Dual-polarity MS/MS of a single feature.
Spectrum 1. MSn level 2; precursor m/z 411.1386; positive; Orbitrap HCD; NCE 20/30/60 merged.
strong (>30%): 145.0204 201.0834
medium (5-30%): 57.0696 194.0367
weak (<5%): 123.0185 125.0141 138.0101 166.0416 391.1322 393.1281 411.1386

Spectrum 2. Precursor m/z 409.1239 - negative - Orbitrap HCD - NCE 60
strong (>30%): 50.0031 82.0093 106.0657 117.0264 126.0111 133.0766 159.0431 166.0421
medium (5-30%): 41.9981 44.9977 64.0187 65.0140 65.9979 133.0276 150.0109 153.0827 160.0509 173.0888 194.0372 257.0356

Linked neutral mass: 410.1313 from 411.1386 as [M+H]+; 410.1312 from 409.1239 as [M-H]-
{"formula": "C19H21ClF2N4O2", "fragments": "from the [M-H]- precursor, 166.0421 C7H5FN3O-, 133.0766 C8H9N2-, 117.0264 C4H3F2N2-, 106.0657 C7H8N-, 50.0031 C3N-", "smiles": "CC(C)Cn1ncc(C(=O)NC2CCN(c3ccc(Cl)cc3)C2=O)c1C(F)F"}
